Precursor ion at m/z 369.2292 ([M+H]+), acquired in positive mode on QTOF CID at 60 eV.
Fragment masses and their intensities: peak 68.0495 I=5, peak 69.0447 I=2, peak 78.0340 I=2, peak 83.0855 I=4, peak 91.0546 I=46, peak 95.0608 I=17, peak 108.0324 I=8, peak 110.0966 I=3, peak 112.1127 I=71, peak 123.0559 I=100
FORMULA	C21H28N4O2
SMILES	CCc1[nH]ncc1C(=O)N1CC(C)C(CCNC(=O)Cc2ccccc2)C1
